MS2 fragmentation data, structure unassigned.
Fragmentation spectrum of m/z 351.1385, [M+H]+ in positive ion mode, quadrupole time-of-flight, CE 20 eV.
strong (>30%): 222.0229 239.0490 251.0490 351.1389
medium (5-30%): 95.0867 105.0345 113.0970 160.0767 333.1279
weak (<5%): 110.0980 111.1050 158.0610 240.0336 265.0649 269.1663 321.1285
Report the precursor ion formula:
C17H23N2O4S+
Which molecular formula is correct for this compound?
C17H22N2O4S
Determine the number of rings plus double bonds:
8
Proposed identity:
2-methyl-N-[(2-methyloxan-4-yl)methyl]-5-phenyl-1,3-oxazole-4-sulfonamide
Elucidated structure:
Cc1nc(S(=O)(=O)NCC2CCOC(C)C2)c(-c2ccccc2)o1
